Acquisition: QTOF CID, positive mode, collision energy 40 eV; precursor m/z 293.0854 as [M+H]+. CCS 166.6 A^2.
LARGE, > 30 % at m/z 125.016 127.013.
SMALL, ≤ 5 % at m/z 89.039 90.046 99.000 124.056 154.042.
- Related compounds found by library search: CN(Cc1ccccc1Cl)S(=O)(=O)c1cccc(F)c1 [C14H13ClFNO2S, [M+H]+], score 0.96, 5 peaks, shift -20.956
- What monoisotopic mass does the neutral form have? 292.0779
- Formula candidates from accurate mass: C7H16Cl2F2N6 (-0.1 ppm), C15H14ClFN2O (+0.9 ppm), C13H19ClFO2P (-4.8 ppm), C8H11ClF2N8 (+6.2 ppm); 45 CHNOPSFCl formulas within 10 ppm
- Suggest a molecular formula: C15H14ClFN2O
- Which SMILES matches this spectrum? O=C(CNCc1ccccc1Cl)Nc1ccc(F)cc1
